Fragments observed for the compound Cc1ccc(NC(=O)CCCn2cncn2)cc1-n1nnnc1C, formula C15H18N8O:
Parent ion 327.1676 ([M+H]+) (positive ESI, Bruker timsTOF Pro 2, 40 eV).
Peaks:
**tall (above 30% of base peak)** 104.0496, 133.0760, 145.0765, 160.0873, 230.1295
**medium (5-30%)** 110.0711, 121.0766, 138.0657, 162.1025, 188.0823, 189.1029, 215.1184
